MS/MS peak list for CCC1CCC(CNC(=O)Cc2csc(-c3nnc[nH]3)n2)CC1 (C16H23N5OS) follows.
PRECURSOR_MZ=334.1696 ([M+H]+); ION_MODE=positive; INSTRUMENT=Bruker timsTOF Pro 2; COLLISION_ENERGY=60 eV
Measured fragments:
pic 165.024 / 100 | pic 70.995 / 15
pic 95.035 / 13 | pic 193.019 / 5
pic 192.035 / 3
